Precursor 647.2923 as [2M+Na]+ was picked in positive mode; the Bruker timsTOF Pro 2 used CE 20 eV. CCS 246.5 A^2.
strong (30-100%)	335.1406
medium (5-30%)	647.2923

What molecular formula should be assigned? C15H24N2O3S
RDB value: 5
